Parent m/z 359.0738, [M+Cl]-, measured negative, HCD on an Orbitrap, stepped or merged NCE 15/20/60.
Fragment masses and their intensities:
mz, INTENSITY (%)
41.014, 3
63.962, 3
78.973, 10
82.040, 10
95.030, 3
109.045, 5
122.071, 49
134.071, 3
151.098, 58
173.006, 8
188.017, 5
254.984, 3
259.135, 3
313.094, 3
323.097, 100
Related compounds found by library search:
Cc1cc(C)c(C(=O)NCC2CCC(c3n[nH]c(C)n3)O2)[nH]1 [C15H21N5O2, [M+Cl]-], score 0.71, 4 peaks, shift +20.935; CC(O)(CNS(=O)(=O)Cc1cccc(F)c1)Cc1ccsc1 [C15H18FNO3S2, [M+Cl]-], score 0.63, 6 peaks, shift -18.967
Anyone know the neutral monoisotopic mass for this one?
324.1056
Candidate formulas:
C11H15F3N4O4 (-0.4 ppm), C7H20ClF2N6O2P (+0.6 ppm), C14H17FN4O2S (-3.8 ppm), C12H20O10 (-3.9 ppm), C14H23ClFO3P (-4.1 ppm); 31 CHNOPSFCl formulas within 5 ppm
Elemental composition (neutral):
C14H17FN4O2S
Note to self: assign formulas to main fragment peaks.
323.097 C14H16FN4O2S-, 151.098 C7H11N4-, 122.071 C6H8N3-, 82.040 C3H4N3-, 78.973 HNO2S-
What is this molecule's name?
3-{1-[(3-FLUOROPHENYL)METHANESULFONYL]PYRROLIDIN-2-YL}-5-METHYL-4H-1,2,4-TRIAZOLE
Can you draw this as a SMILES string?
Cc1nc(C2CCCN2S(=O)(=O)Cc2cccc(F)c2)n[nH]1
